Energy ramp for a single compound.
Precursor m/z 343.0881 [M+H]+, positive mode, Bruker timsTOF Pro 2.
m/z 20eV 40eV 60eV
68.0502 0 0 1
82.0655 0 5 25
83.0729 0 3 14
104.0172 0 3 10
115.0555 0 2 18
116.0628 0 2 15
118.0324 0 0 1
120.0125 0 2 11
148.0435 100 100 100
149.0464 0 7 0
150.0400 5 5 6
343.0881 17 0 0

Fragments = 148.0435 C5H10NO2S+; 120.0125 C3H6NO2S+; 116.0628 C9H8+; 115.0555 C9H7+; 83.0729 C5H9N+; 82.0655 C5H8N+
Formula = C15H19ClN2O3S
Smiles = O=C(CN1CCS(=O)(=O)CC1)NC1(c2cccc(Cl)c2)CC1
Name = N-[1-(3-chlorophenyl)cyclopropyl]-2-(1,1-dioxo-1lambda6-thiomorpholin-4-yl)acetamide
